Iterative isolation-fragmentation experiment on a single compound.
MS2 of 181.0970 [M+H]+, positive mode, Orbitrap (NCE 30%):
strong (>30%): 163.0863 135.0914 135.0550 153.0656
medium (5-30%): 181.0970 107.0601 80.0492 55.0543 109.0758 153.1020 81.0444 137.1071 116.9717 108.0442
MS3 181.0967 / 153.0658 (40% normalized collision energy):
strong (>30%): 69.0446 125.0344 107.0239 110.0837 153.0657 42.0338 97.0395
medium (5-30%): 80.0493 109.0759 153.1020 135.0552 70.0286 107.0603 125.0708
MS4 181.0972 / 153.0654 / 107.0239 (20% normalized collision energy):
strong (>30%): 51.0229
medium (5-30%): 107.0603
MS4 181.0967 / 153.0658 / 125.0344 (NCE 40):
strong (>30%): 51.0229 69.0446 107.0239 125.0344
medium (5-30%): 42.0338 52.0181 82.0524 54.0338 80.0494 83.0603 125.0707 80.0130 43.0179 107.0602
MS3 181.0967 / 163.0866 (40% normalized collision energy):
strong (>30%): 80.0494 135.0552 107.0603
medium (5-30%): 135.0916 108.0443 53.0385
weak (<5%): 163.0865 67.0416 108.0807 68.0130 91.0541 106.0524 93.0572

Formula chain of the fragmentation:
C9H13N2O2+, minus C2H4 gives C7H9N2O2+, minus C2H6O gives C5H3N2O+
C9H13N2O2+, minus C2H4 gives C7H9N2O2+, minus C2H4 gives C5H5N2O2+
C9H13N2O2+, minus H2O gives C9H11N2O+
Formula	C9H12N2O2
Smiles	CCn1cc(C(=O)O)c(C2CC2)n1
